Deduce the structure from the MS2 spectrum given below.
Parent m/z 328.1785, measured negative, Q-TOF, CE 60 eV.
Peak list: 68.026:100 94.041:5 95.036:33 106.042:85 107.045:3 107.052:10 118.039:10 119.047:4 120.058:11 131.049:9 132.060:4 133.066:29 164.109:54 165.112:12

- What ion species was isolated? [M-H]-
- Any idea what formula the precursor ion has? C17H22N5O2-
- m/z 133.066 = C9H9O-
- Proposed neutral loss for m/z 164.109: C7H8N4O
- Give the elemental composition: C17H23N5O2
- Rings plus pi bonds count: 9
- What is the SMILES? CC(Cc1ccc(O)cc1)N(C)C(=O)NC1CCCn2ncnc21
- Identity: 1-[1-(4-hydroxyphenyl)propan-2-yl]-1-methyl-3-{5H,6H,7H,8H-[1,2,4]triazolo[1,5-a]pyridin-8-yl}urea
